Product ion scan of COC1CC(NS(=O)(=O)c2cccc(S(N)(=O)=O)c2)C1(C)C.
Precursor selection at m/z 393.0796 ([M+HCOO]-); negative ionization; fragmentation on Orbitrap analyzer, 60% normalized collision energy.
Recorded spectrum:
{155.004, 100},
{156.012, 60},
{79.981, 45},
{219.974, 21},
{63.962, 18},
{164.004, 15},
{227.966, 11},
{165.996, 11},
{78.973, 10},
{92.050, 10},
{229.958, 7},
{197.002, 7}
